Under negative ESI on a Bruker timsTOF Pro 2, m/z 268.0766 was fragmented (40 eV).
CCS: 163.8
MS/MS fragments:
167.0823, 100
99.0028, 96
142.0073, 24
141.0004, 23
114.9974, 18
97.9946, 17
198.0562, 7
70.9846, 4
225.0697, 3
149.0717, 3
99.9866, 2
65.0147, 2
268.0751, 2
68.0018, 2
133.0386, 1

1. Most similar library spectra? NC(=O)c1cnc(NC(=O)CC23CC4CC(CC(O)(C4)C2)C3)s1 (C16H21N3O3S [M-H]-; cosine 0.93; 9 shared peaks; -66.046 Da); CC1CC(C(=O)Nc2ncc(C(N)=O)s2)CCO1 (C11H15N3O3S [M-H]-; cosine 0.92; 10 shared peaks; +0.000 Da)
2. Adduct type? [M-H]-
3. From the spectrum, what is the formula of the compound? C11H15N3O3S
4. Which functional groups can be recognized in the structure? amide, thiazole
5. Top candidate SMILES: NC(=O)c1cnc(NC(=O)CCC2CCCO2)s1
